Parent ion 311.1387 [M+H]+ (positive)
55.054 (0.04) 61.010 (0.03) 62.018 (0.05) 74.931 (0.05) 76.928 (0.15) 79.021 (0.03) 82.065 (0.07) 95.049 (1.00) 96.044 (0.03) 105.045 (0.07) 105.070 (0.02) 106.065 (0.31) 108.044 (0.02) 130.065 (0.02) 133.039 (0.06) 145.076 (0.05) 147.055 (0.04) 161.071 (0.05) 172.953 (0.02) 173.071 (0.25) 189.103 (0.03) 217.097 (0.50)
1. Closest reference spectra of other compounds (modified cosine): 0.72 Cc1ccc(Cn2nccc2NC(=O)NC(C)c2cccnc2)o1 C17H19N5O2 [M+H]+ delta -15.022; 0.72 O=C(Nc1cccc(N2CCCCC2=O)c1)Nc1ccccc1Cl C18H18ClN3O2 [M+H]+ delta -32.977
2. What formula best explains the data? C18H18N2O3
3. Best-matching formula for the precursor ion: C18H19N2O3+
4. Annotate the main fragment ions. 217.097 C12H13N2O2+, 173.071 C10H9N2O+, 106.065 C7H8N+, 95.049 C6H7O+, 82.065 C5H8N+
5. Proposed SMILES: O=C(Nc1ccc(N2CCCCC2=O)cc1)Oc1ccccc1
6. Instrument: Orbitrap ID-X
7. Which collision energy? 60% (normalized)
